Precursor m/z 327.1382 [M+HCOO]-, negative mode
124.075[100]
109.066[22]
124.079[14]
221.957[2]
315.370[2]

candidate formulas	C13H24ClFO3 (+0.7 ppm), C14H22N2O2S (-0.7 ppm), C7H22N8S2 (-3.1 ppm), C11H24Cl2N4 (+7.8 ppm); 23 CHNOPSFCl formulas within 10 ppm
formula	C14H22N2O2S
fragments	124.075 C7H10NO-; 109.066 C7H9O-
smiles	O=C(NCCc1cccs1)NC1CCCCC1CO
instrument	Bruker timsTOF Pro 2
collision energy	40 eV
ccs	192.7
